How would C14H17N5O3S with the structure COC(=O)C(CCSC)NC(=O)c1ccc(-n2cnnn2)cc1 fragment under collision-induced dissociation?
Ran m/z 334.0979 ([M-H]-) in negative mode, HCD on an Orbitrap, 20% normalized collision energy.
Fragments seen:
MZ = [46.996,117.046,198.067,213.054,226.062,246.071,274.066,334.096];
int = [44,72,31,48,48,34,61,100];
